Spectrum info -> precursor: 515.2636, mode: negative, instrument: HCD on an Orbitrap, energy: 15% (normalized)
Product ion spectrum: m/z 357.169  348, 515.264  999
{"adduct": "[M+HCOO]-", "formula": "C28H38O6", "rdbe": "10", "class": "Hydroxysteroids", "groups": "ketone; alcohol; steroid-type tetracycle", "smiles": "CC12C=CC(=O)C=C1CCC1C2C(O)CC2(C)C1CC1OC(C3CCCCC3)OC12C(=O)CO", "name": "Desisobutyrylciclesonide"}
